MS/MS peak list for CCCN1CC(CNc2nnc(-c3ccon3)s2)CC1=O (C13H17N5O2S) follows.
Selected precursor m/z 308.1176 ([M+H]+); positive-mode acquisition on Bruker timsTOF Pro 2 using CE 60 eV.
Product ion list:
m/z = 71.992; 80.051; 83.062; 83.991; 84.046; 85.970; 94.018; 95.025; 96.045; 98.061; 110.036; 112.022; 114.038; 126.092; 151.992; 157.044; 169.018; 181.020; 194.998; 199.092
Relative = 19; 36; 25; 25; 100; 18; 20; 57; 22; 95; 32; 23; 32; 81; 88; 25; 20; 40; 48; 17
ann = -; C5H6N+; C4H7N2+; -; C4H6NO+; -; -; -; C5H6NO+; C5H8NO+; -; -; -; C7H12NO+; C5H2N3OS+; -; C5H5N4OS+; C6H5N4OS+; -; -
